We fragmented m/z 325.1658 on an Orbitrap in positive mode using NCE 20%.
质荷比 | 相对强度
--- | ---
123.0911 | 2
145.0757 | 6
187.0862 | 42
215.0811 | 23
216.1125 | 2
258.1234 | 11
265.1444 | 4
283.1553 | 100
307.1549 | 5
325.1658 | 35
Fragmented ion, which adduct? [M+H]+. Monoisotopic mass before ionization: 324.1586. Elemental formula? C18H20N4O2. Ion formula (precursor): C18H21N4O2+. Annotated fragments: 283.1553 C16H19N4O+, 215.0811 C12H11N2O2+, 187.0862 C11H11N2O+. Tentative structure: CC(=O)Nc1cccc2c1ccn2CC(=O)NCCn1cccc1.
